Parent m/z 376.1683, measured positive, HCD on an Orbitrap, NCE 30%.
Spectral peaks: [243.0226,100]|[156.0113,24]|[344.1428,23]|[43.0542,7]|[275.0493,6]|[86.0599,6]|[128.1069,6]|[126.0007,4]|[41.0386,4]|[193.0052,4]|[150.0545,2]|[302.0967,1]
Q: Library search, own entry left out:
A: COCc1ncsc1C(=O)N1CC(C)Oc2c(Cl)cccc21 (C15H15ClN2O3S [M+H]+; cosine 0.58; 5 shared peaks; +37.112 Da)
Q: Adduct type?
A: [M+H]+
Q: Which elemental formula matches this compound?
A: C19H25N3O3S
Q: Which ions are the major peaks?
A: 344.1428 C18H22N3O2S+; 275.0493 C13H11N2O3S+; 243.0226 C12H7N2O2S+; 156.0113 C6H6NO2S+; 43.0542 C3H7+
Q: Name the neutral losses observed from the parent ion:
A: CH4O (methanol) to 344.1428
Q: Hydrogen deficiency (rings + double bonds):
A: 9
Q: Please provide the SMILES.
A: CCCN(CCC)C(=O)c1ccc(NC(=O)c2scnc2COC)cc1
